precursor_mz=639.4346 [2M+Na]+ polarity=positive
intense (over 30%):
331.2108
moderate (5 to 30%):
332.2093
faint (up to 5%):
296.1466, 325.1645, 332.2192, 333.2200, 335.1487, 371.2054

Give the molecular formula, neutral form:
C16H28N4O2
Report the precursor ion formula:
C32H56N8NaO4+
Fragment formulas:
331.2108 C16H28N4NaO2+
MS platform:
Bruker timsTOF Pro 2
Which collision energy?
40 eV
